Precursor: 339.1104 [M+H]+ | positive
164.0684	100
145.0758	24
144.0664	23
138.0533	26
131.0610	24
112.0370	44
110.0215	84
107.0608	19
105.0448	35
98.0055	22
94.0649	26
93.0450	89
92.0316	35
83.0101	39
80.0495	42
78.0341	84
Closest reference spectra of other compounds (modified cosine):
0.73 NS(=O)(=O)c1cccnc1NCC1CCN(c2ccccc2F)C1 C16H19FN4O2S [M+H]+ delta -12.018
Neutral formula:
C12H17F3N4O2S
Assign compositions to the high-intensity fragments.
164.0684 C7H9F3N+, 110.0215 C3H3F3N+, 93.0450 C5H5N2+
Substructures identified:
tertiary amine; sulfonamide; pyridine; pyrrolidine; trifluoromethyl
Give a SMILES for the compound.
NS(=O)(=O)c1cccnc1NCC1CCN(CC(F)(F)F)C1
Instrument:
Bruker timsTOF Pro 2
CE:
60 eV
CCS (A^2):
163.4
